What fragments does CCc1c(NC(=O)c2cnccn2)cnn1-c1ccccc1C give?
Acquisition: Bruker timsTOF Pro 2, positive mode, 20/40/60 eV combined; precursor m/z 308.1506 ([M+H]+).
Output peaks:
91.0551=10(C7H7+)  146.0973=13  185.1064=7(C12H13N2+)  200.1192=5(C12H14N3+)  210.1034=11(C13H12N3+)  228.1142=12(C13H14N3O+)  290.1409=11(C17H16N5+)  308.1515=100(C17H18N5O+)
